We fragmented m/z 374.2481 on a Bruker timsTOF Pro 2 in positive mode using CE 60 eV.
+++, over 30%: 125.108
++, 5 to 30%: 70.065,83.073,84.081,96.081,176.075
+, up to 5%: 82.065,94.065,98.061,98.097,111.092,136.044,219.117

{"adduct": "[M+H]+", "formula": "C18H35N3O3S", "smiles": "CCS(=O)(=O)N(C)C1CCN(CCC(=O)NCC2CCCCC2)CC1", "name": "N-(cyclohexylmethyl)-3-[4-(N-methylethanesulfonamido)piperidin-1-yl]propanamide"}
